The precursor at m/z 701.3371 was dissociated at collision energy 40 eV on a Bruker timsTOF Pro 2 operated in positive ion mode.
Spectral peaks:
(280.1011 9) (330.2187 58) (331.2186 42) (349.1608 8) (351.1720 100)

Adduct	[2M+H]+
Neutral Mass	350.1664
Formula	C18H26N2O3S
Precursor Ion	C36H53N4O6S2+
Smiles	CS(=O)(=O)C1CCCN(C(=O)c2ccc(CN3CCCC3)cc2)C1
